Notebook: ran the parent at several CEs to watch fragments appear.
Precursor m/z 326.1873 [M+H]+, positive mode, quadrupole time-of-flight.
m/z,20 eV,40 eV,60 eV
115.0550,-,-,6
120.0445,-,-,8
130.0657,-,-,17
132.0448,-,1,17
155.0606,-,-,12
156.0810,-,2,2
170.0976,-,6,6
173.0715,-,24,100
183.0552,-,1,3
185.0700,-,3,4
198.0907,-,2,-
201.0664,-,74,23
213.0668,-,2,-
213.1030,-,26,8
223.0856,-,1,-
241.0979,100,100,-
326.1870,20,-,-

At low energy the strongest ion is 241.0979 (C14H13N2O2+), but at high energy 173.0715 (C10H9N2O+) outgrows it.
Question: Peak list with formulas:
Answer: 241.0979 C14H13N2O2+, 213.1030 C13H13N2O+, 201.0664 C11H9N2O2+, 173.0715 C10H9N2O+, 155.0606 C10H7N2+
Question: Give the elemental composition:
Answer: C19H23N3O2
Question: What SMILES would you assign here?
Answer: O=C(CCc1nc2ccccc2c(=O)n1C1CC1)NCC1CCC1
